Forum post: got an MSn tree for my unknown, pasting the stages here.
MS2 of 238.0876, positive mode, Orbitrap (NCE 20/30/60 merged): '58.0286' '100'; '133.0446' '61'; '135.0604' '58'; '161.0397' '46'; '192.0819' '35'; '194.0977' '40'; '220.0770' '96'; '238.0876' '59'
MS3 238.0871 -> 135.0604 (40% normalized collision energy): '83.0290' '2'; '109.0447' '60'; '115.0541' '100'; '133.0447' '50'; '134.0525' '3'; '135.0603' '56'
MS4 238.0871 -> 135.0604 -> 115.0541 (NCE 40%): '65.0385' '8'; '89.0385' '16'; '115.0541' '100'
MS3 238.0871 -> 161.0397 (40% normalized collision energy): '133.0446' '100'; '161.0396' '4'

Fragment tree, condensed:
C12H13FNO3+ -(C3H5NO3)-> C9H8F+ -(FH)-> C9H7+
C12H13FNO3+ -(C2H7NO2)-> C10H6FO+
adduct: [M+H]+
formula: C12H12FNO3
smiles: CN1C(=O)CC(C(=O)O)C1c1ccc(F)cc1
